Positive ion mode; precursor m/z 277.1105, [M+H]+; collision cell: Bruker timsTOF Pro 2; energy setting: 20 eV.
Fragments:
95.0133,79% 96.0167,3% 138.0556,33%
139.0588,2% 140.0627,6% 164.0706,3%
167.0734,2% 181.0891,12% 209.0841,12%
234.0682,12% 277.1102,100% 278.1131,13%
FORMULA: C13H13FN4O2
SMILES: c1(F)cnc(N2CCN(C(=O)c3ccco3)CC2)nc1
